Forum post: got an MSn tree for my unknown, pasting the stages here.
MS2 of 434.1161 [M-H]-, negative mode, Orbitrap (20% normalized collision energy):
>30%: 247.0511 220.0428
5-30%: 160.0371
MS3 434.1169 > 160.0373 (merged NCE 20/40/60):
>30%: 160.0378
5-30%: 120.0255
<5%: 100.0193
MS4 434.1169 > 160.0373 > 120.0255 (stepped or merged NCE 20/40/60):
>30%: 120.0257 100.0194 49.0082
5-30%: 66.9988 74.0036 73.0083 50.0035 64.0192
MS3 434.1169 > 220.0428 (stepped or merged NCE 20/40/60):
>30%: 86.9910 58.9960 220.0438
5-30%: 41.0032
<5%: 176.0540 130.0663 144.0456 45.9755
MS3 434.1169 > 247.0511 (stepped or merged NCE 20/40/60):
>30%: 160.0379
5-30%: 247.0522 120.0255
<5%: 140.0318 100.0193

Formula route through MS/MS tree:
C21H19F3N3O2S- -(C10H9F3N2)-> C11H10NO2S-
What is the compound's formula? C21H20F3N3O2S
Write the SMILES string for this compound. CCN1C(=O)C(CC(=O)Nc2cccc(C)c2)SC1=Nc1cccc(C(F)(F)F)c1
